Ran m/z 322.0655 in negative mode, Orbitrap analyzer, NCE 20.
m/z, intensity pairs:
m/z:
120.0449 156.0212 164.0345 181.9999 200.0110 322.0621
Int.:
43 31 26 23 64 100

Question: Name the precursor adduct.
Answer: [M-H]-
Question: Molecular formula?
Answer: C17H13N3O2S
Question: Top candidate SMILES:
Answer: CCOC(=O)c1sc2nccc3c2c1N=CN3c1ccccc1
